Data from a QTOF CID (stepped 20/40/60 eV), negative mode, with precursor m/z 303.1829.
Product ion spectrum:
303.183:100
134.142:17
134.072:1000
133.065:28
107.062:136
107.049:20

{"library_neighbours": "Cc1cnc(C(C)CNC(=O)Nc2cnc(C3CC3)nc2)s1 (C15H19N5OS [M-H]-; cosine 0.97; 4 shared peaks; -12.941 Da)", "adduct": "[M-H]-", "neutral_mass": "304.1899", "formula": "C16H24N4O2", "precursor_ion": "C16H23N4O2-", "fragments": "134.072 C7H8N3-, 107.062 C6H7N2-", "smiles": "O=C(Nc1cnc(C2CC2)nc1)NC1CC(C)(C)OC1(C)C"}
